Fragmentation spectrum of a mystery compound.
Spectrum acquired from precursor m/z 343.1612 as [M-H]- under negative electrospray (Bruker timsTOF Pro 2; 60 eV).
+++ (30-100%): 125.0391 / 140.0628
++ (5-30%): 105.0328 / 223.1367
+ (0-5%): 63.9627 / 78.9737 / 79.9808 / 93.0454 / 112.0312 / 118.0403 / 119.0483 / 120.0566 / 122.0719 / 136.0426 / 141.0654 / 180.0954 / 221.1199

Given [M-H]-, one obtains M = 343.1612 + 1.0073 = 344.1685 Da.
Accurate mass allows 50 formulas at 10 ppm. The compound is C15H25FN4O2S (+0.7 ppm, 5 rings plus double bonds).
Consistent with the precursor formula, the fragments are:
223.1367 C11H16FN4-, loss of C4H8O2S
140.0628 C6H7FN3-, loss of C9H17NO2S
120.0566 C6H6N3-, loss of C9H18FNO2S
118.0403 C6H4N3-, loss of C9H20FNO2S
79.9808 H2NO2S-, loss of C15H22FN3
78.9737 HNO2S-, loss of C15H23FN3
Fragment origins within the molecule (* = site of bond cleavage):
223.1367 *N1CCC(CNc2ncnc(CC)c2F)C1
140.0628 *Nc1ncnc(CC)c1F
120.0566 *Nc1ncnc(CC)c1*
118.0403 *Nc1ncnc(CC)c1*
We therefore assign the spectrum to CCCCS(=O)(=O)N1CCC(CNc2ncnc(CC)c2F)C1, a compound of formula C15H25FN4O2S.
